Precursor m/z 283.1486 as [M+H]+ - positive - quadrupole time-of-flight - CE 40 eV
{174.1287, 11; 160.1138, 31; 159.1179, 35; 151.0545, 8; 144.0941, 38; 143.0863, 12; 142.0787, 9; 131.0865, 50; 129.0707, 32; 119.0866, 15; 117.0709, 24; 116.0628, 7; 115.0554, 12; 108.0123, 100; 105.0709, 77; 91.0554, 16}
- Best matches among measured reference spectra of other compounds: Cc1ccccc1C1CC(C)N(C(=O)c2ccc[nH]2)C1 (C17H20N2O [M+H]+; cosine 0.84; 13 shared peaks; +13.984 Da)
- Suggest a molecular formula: C14H22N2O2S
- formula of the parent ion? C14H23N2O2S+
- What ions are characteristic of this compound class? 91.0554 = benzyl/tropylium
- Can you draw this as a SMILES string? Cc1ccccc1C1CC(C)N(S(=O)(=O)N(C)C)C1
